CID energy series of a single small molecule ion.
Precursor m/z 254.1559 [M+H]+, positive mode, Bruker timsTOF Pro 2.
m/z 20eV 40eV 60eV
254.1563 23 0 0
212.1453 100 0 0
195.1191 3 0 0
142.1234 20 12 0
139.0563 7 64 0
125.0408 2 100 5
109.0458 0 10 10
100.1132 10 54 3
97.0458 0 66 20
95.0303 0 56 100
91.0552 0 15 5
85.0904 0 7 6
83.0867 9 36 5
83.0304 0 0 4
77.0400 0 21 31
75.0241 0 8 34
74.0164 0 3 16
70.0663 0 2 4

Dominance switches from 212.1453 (C12H19FNO+) to 95.0303 (C6H4F+) across the collision energy range.
- Give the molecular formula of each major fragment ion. 212.1453 C12H19FNO+, 142.1234 C8H16NO+, 139.0563 C8H8FO+, 125.0408 C7H6FO+, 109.0458 C7H6F+, 100.1132 C6H14N+, 97.0458 C6H6F+, 95.0303 C6H4F+
- Elemental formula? C14H20FNO2
- Tentative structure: O=C(C)NC(COc1ccccc1F)C(C)(C)C
